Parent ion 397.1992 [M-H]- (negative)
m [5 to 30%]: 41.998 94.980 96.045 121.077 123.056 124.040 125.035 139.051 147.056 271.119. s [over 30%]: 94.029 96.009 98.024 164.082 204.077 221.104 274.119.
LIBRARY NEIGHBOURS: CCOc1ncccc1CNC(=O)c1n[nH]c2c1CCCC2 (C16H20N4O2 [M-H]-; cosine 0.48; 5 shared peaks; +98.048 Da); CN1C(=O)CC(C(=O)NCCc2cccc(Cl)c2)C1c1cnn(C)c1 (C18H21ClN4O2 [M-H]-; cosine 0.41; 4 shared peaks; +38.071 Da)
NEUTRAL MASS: 398.2066
CANDIDATE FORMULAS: C20H26N6O3 (-0.4 ppm), C22H29F3O3 (-1.0 ppm), C17H35O8P (-1.2 ppm), C17H27FN6O4 (-3.3 ppm), C17H32F2N2O4S (+3.5 ppm); 40 CHNOPSFCl formulas within 5 ppm
FORMULA: C20H26N6O3
PRECURSOR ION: C20H25N6O3-
SMILES: CN1C(=O)CC(C(=O)NCc2cccnc2N2CCOCC2)C1c1nccn1C
INSTRUMENT: Orbitrap ID-X
COLLISION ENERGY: 45% (normalized)
